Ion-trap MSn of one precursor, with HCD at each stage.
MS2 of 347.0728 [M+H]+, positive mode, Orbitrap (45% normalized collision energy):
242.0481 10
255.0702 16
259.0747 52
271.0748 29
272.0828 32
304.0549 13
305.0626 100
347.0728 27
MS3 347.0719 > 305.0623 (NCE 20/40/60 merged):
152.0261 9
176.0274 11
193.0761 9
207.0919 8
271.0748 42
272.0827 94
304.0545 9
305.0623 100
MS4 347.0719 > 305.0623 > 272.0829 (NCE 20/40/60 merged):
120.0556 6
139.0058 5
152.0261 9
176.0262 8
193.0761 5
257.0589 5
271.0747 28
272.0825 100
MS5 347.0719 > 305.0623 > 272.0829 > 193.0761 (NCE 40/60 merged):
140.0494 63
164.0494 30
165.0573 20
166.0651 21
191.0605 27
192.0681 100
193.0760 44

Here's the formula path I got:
C16H16ClN4OS+ -(C2H2O)-> C14H14ClN4S+ -(HS)-> C14H13ClN4+
Formula: C16H15ClN4OS
Smiles: CC(=O)CSc1nnc(C)c2c(C)n(-c3ccccc3Cl)nc12
